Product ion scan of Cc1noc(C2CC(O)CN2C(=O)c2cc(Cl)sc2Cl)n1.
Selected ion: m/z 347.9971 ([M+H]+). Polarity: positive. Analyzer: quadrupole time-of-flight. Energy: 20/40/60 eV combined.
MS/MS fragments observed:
68.050 (47), 106.946 (226), 150.918 (156), 178.913 (999), 263.964 (123), 347.997 (71)
Ion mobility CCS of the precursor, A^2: 171.4
